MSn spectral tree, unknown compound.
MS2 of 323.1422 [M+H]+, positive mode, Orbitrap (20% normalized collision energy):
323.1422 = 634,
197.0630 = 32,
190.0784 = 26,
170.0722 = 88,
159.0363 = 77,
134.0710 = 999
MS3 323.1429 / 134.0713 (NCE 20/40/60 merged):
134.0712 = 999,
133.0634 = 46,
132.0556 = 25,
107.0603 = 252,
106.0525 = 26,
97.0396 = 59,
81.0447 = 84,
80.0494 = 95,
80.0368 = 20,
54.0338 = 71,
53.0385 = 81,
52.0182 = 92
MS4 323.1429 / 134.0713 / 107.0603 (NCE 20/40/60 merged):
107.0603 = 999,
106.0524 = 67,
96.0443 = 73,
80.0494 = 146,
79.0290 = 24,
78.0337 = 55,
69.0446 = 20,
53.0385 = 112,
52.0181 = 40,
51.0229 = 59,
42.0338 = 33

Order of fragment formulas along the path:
C14H17F2N6O+, minus C7H9F2N3O gives C7H8N3+, minus CHN gives C6H7N2+
Predicted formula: C14H16F2N6O
Please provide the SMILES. CN(C(=O)c1cn(C)nc1C(F)F)C1CN(c2cnccn2)C1
